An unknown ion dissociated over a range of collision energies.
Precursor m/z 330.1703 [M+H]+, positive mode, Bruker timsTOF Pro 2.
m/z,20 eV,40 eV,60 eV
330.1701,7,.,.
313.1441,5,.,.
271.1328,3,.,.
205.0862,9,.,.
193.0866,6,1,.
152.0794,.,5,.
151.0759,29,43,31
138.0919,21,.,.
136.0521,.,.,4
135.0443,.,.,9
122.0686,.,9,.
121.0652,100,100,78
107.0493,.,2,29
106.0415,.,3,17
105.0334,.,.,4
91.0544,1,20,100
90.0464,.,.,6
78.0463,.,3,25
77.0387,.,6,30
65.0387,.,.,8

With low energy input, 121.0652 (C8H9O+) is the prominent product ion; with high energy input, 91.0544 (C7H7+) is.
Formula: C19H23NO4
Smiles: COc1cccc(CNC(=O)CCc2ccc(OC)c(OC)c2)c1
